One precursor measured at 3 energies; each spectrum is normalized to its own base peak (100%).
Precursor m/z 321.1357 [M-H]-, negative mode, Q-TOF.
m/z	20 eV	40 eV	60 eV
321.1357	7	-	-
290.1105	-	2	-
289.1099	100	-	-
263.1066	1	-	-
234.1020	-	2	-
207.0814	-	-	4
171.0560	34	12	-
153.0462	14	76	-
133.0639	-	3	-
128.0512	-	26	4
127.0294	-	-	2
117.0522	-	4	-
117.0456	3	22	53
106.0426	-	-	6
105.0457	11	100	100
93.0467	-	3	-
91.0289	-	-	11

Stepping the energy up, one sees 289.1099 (C17H13N4O-) lose its lead to 105.0457 (C6H5N2-).
{"formula": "C18H18N4O2", "name": "6-[(4R)-2-(1H-imidazol-2-yl)-4-methoxypyrrolidine-1-carbonyl]quinoline", "smiles": "COC1CC(c2ncc[nH]2)N(C(=O)c2ccc3ncccc3c2)C1"}
